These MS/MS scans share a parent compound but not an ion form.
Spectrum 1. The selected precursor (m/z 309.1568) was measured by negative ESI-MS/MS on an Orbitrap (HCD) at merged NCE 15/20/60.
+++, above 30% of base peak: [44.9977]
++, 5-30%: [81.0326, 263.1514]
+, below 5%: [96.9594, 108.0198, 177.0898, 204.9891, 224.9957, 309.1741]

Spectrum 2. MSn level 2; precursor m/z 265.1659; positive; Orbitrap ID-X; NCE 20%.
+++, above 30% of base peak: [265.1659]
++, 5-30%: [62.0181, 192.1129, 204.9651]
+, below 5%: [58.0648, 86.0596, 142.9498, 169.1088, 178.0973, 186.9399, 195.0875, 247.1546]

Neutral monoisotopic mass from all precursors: 264.1586 from 309.1568 as [M+HCOO]-, 264.1586 from 265.1659 as [M+H]+.
formula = C13H20N4O2
fragments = from the [M+H]+ precursor, 195.0875 C8H11N4O2+, 192.1129 C10H14N3O+, 178.0973 C9H12N3O+, 86.0596 C4H8NO+, 58.0648 C3H8N+
smiles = O=C(Cn1cc(NC(=O)C2CC2(C)C)cn1)N(C)C
